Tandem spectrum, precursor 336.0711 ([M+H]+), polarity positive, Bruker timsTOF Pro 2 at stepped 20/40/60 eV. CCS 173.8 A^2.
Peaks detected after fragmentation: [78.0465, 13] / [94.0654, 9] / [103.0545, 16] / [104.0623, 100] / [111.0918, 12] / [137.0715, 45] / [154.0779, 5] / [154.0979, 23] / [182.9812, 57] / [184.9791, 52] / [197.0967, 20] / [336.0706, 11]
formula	C15H18BrN3O
smiles	CC(NC(=O)N1CCC(C#N)CC1)c1ccc(Br)cc1
